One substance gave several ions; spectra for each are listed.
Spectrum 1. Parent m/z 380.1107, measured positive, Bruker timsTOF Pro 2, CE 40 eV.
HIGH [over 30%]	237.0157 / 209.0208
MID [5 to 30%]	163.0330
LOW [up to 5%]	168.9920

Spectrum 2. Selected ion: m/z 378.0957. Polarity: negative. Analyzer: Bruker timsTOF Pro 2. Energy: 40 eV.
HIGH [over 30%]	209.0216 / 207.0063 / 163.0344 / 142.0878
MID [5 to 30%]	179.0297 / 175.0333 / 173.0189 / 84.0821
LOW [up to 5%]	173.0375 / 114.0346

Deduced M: 379.1034 from 380.1107 as [M+H]+; 379.1030 from 378.0957 as [M-H]-.
What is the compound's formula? C17H21N3O3S2. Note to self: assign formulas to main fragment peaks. from the [M+H]+ precursor, 237.0157 C10H9N2OS2+, 209.0208 C9H9N2S2+, 163.0330 C8H7N2S+. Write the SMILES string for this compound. O=C(CSc1ncnc2sc(C)c(C)c12)OCC(=O)NC1CCCC1. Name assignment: (cyclopentylcarbamoyl)methyl 2-({5,6-dimethylthieno[2,3-d]pyrimidin-4-yl}sulfanyl)acetate.
